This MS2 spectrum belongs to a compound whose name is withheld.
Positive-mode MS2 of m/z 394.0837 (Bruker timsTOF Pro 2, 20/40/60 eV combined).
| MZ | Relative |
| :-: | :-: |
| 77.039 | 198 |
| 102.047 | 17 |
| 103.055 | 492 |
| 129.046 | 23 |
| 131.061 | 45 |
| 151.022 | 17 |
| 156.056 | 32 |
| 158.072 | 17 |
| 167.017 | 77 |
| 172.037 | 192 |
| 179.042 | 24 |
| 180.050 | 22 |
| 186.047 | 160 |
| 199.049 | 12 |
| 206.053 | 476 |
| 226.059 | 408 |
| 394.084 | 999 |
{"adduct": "[M+H]+", "formula": "C18H14F3N3O2S", "smiles": "C=Cc1ccc(S(=O)(=O)Nc2cnn(-c3ccccc3)c2C(F)(F)F)cc1"}
